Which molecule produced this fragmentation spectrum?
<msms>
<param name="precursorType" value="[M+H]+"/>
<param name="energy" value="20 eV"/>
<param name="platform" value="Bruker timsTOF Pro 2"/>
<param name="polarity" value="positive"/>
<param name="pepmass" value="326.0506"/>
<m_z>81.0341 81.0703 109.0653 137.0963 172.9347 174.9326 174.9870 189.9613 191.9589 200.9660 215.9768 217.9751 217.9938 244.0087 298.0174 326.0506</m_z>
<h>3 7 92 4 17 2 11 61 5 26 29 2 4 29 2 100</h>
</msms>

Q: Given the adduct [M+H]+, what is the neutral mass? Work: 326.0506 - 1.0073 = 325.0433 Da.
The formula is C13H16BrN3O2 (+2.3 ppm, RDBE 7).
Top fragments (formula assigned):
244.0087 C8H11BrN3O+, loss of C5H6O
215.9768 C6H7BrN3O+, loss of C7H10O
200.9660 C6H6BrN2O+, loss of C7H11NO
189.9613 C4H5BrN3O+, loss of C9H12O
174.9870 C5H8BrN2+, loss of C8H9NO2
172.9347 C4H2BrN2O+, loss of C9H15NO
109.0653 C7H9O+, loss of C6H8BrN3O
Answer: 4-bromo-1-ethyl-N-[1-(furan-2-yl)propan-2-yl]-1H-pyrazole-5-carboxamide; C13H16BrN3O2; CCn1ncc(Br)c1C(=O)NC(C)Cc1ccco1
